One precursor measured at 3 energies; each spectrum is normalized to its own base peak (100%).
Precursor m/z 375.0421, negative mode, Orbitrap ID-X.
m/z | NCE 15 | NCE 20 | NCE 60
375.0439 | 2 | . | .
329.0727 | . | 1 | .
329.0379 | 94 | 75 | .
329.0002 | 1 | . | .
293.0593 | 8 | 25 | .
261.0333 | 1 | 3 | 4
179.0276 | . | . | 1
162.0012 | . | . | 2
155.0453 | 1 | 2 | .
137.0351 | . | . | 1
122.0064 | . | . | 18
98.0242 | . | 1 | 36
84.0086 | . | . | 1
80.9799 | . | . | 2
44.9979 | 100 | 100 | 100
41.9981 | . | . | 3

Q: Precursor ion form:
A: [M+HCOO]-
Q: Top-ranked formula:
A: C13H15ClN2O4S
Q: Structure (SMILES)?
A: COC(CNC(=O)CN1C(=O)CCC1=O)c1ccc(Cl)s1
